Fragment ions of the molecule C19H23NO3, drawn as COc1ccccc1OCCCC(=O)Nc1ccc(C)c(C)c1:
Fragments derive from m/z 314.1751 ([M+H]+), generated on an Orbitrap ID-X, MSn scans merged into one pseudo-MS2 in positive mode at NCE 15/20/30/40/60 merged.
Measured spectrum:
65.0385 11 C5H5+
69.0333 15 C4H5O+
79.0541 10 C6H7+
91.0541 24 C7H7+
93.0697 14 C7H9+
95.0489 16 C6H7O+
105.0697 15 C8H9+
119.0489 13 C8H7O+
120.0806 64 C8H10N+
148.0755 16 C9H10NO+
190.1226 100 C12H16NO+
241.0862 15
